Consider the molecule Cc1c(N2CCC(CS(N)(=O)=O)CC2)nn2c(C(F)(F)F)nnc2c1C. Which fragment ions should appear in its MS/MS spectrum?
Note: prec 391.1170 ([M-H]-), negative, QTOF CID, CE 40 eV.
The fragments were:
SHORT (<5%): 78.9734 [HNO2S-] 214.0482 | MEDIUM (5-30%): 61.9713 [NOS-] 63.9628 [O2S-] 310.1284 [C14H15F3N5-] | TALL (>30%): 79.9821 [H2NO2S-] 188.0438 215.0553 [C8H6F3N4-]
